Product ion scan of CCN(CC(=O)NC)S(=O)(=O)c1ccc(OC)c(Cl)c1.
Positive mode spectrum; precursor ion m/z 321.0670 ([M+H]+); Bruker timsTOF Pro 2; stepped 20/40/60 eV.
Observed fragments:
Strong (over 30%): 77.039 [C6H5+],111.000 [C6H4Cl+],125.987,141.011 [C7H6ClO+],157.005,204.973 [C7H6ClO3S+],262.030 [C10H13ClNO3S+]. Medium (5 to 30%): 75.023 [C6H3+],107.013,169.017.
CCS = 170.4
